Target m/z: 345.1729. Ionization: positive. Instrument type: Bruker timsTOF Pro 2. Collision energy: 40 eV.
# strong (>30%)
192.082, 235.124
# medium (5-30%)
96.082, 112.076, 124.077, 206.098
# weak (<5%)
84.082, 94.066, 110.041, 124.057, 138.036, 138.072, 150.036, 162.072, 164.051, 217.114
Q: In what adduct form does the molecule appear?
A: [M+H]+
Q: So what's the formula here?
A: C18H21FN4O2
Q: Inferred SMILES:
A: O=C(Nc1cccc(F)c1)C1CCN(Cc2noc(C3CC3)n2)CC1
